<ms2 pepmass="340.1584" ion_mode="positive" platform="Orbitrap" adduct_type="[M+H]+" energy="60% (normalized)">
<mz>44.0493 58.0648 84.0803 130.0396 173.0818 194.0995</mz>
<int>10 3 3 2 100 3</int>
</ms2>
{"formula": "C18H21N5S", "groups": "tertiary amine, pyridine, piperidine, thiophene, pyrimidine", "smiles": "c1csc(C2CCN(CCNc3ncnc4cnccc34)CC2)c1"}
